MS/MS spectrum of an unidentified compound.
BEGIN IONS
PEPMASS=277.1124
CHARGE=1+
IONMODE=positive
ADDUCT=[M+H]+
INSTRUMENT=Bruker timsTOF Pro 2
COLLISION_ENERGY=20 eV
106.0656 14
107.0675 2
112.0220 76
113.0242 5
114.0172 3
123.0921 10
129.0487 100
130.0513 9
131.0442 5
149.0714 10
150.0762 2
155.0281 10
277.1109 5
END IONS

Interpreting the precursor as [M+H]+ gives M = 277.1124 - 1.0073, i.e. 276.1051 Da.
25 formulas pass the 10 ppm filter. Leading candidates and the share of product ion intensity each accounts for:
C10H17FN4O2S -1.8 ppm, 89%
C13H16N4OS +2.3 ppm, 89%
C11H21N2O2PS -3.7 ppm, 89%
C12H21ClN2OS -4.3 ppm, 85%
C10H20N4OS2 -9.9 ppm, 85%
Tied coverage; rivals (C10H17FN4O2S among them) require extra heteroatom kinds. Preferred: C13H16N4OS, +2.3 ppm, RDBE 8.
Fragment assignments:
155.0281 C6H7N2OS+, loss of C7H10N2
149.0714 C8H9N2O+, loss of C5H8N2S
129.0487 C5H9N2S+, loss of C8H8N2O
123.0921 C7H11N2+, loss of C6H6N2OS
112.0220 C5H6NS+, loss of C8H11N3O
106.0656 C7H8N+, loss of C6H9N3OS
Parts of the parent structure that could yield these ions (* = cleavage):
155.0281 *C(=O)NCc1csc(C)n1
149.0714 *C(=O)NC(C)c1cccnc1
129.0487 *NCc1csc(C)n1
123.0921 *NC(C)c1cccnc1
The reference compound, c1ccc(C(C)NC(=O)NCc2csc(C)n2)cn1, has the formula C13H16N4OS.
Similar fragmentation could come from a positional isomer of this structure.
